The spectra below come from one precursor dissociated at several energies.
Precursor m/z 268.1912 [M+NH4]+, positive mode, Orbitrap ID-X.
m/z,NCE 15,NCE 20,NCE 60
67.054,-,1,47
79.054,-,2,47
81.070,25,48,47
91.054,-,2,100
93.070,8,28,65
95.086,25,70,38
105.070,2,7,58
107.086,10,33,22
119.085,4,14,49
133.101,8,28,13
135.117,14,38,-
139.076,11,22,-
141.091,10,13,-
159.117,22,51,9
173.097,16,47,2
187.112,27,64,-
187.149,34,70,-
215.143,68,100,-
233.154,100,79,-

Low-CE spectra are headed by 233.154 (C15H21O2+); high-CE spectra are headed by 91.054 (C7H7+).
{"formula": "C15H22O3", "class": "Lipids and lipid-like molecules > Prenol lipids > Terpene lactones", "smiles": "C=CC(C)(O)CCC=C(C)C1CC=C(C)C(=O)O1"}
